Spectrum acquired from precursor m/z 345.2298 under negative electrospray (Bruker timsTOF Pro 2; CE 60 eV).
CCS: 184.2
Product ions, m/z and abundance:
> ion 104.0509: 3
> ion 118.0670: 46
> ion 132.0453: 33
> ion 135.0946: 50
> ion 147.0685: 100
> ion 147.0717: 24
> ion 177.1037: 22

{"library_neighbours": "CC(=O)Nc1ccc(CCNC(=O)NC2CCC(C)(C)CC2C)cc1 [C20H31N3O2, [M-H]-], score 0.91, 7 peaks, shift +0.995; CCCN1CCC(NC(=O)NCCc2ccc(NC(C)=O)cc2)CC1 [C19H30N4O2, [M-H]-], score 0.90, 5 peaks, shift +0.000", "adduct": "[M-H]-", "candidate_formulas": "C19H30N4O2 (+0.6 ppm), C15H26N10 (+8.3 ppm), C19H35FO2S (+8.4 ppm); 16 CHNOPSFCl formulas within 10 ppm", "formula": "C19H30N4O2", "fragments": "177.1037 C10H13N2O-; 147.0717 C9H9NO-; 135.0946 C8H11N2-; 132.0453 C8H6NO-; 118.0670 C8H8N-", "groups": "amide; tertiary amine; urea; benzene ring; piperidine", "smiles": "CC(=O)Nc1ccc(CCNC(=O)NCCN2CCCCC2C)cc1"}
